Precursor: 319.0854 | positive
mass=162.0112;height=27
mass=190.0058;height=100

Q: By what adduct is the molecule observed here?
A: [M+H]+
Q: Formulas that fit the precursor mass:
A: C9H15ClN8OS (+1.0 ppm), C16H15ClN2O3 (+3.2 ppm), C13H19Cl2F3O (+5.1 ppm); 74 CHNOPSFCl formulas within 10 ppm
Q: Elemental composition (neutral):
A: C16H15ClN2O3
Q: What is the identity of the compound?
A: 1-(6-chloroquinoline-8-carbonyl)piperidine-4-carboxylic acid
Q: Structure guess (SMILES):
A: O=C(O)C1CCN(C(=O)c2cc(Cl)cc3cccnc23)CC1
Q: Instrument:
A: Bruker timsTOF Pro 2
Q: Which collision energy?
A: 40 eV
Q: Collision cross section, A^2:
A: 169.9
